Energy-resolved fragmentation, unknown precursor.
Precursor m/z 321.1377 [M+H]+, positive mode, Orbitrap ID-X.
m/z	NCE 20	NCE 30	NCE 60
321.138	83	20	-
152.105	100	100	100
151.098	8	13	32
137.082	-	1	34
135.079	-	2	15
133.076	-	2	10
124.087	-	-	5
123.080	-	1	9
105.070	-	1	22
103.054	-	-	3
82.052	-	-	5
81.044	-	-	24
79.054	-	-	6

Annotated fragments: 152.105 C7H12N4+; 151.098 C7H11N4+; 137.082 C6H9N4+; 135.079 C7H9N3+; 105.070 C8H9+; 81.044 C4H5N2+
Which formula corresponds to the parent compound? C15H20N4O2S
Can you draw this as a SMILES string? Cc1ccc(S(=O)(=O)NCc2ccnc(N(C)C)n2)cc1C
